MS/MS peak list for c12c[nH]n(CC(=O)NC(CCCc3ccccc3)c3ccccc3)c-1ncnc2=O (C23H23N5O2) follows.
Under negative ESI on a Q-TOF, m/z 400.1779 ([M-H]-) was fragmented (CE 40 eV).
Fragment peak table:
HIGH: 135.031, 147.031, 149.046, 174.018, 175.025, 400.178. MID: 132.020, 148.020.
CCS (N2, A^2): 197.7
